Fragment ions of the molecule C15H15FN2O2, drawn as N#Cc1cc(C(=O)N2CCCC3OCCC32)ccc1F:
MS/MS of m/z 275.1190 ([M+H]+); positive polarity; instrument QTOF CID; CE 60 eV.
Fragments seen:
#1 120.025|100
#2 100.019|89
#3 148.028|72
#4 99.011|13
#5 110.097|7
#6 93.014|7
#7 82.066|5
#8 138.035|3
